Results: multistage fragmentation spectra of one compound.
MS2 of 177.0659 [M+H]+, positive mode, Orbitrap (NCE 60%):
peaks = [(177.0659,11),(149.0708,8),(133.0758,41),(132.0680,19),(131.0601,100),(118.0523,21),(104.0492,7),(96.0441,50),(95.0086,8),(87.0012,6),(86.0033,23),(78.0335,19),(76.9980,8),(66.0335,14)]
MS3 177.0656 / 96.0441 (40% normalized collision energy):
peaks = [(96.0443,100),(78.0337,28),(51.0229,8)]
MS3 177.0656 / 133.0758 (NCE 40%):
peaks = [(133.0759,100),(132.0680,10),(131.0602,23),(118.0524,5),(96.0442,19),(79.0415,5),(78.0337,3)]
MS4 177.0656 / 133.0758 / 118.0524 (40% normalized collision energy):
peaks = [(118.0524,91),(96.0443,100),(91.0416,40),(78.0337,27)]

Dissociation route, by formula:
C9H9N2O2+, minus CO2 gives C8H9N2+, minus CH3 gives C7H6N2+
Question: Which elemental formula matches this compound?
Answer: C9H8N2O2
Question: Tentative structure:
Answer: Cc1cnc2cc(C(=O)O)ccn12
Question: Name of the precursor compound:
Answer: 3-METHYLIMIDAZO[1,2-A]PYRIDINE-7-CARBOXYLIC ACID
